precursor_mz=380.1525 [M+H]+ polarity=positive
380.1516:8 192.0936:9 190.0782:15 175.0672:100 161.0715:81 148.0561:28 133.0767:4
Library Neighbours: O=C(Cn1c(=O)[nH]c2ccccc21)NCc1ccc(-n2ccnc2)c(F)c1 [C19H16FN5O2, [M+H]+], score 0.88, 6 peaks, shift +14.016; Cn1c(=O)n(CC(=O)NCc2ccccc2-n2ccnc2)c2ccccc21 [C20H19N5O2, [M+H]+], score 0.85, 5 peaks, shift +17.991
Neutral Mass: 379.1445
Formula: C20H18FN5O2
Rdbe: 14
Groups: amide; benzene ring; imidazole; aryl fluoride
Smiles: Cn1c(=O)n(CC(=O)NCc2ccc(-n3ccnc3)c(F)c2)c2ccccc21
Instrument: Bruker timsTOF Pro 2
Collision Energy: 40 eV
Ccs: 194.7
